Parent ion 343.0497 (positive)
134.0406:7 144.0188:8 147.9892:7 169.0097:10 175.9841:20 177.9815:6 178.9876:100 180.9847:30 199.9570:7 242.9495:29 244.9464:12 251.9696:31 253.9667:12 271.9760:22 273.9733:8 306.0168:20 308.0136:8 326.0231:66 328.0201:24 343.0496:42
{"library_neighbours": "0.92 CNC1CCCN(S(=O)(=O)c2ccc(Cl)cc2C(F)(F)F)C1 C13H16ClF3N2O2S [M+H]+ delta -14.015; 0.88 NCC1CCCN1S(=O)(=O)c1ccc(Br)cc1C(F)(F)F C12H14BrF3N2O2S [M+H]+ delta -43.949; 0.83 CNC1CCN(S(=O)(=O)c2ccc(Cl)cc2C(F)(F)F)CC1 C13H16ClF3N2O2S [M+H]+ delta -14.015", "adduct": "[M+H]+", "formula": "C12H14ClF3N2O2S", "neutral_losses": "H3N (ammonia) to 326.0231", "smiles": "NC1CCN(S(=O)(=O)c2ccc(Cl)cc2C(F)(F)F)CC1", "instrument": "Bruker timsTOF Pro 2", "collision_energy": "20/40/60 eV combined", "ccs": "169.9"}
